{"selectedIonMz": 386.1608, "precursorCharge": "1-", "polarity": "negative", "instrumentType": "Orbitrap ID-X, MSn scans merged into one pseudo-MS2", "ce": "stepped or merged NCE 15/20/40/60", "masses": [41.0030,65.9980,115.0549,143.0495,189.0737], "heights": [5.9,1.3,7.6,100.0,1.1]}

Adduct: [M-H]-
Formula: C21H25NO6
Fragments: 115.0549 C9H7-, 41.0030 C2HO-
Rdbe: 10
Groups: amide; alcohol; benzene ring
Smiles: CC(=O)NC1C(Oc2cccc3ccccc23)OC2COC(C)(C)OC2C1O
Name: N-[8-hydroxy-2,2-dimethyl-6-(1-naphthyloxy)hexahydropyrano[3,2-d][1,3]dioxin-7-yl]acetamide
